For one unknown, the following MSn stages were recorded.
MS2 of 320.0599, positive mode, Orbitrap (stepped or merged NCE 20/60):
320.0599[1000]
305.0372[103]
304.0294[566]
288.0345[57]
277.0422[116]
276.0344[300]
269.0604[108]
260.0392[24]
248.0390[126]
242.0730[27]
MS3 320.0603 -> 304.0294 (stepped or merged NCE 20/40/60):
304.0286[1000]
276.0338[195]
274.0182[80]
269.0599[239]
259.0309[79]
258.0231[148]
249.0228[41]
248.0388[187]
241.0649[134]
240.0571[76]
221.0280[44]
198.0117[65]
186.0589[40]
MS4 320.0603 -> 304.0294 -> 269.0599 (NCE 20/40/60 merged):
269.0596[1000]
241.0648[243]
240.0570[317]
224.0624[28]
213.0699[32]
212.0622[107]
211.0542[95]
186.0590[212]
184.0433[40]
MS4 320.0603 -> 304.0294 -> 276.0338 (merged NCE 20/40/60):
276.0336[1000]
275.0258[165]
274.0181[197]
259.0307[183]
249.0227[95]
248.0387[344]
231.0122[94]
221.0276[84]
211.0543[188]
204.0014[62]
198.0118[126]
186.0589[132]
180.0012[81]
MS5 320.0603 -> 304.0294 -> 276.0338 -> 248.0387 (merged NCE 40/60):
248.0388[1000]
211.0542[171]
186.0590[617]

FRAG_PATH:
C15H12ClFN3O2+ -(CH4)-> C14H8ClFN3O2+ -(Cl)-> C14H8FN3O2+
C15H12ClFN3O2+ -(CH4)-> C14H8ClFN3O2+ -(CO)-> C13H8ClFN3O+ -(CO)-> C12H8ClFN3+
- Adduct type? [M+H]+
- Predicted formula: C15H11ClFN3O2
- Any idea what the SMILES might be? COc1cc2ncnc(Nc3ccc(F)c(Cl)c3)c2cc1O
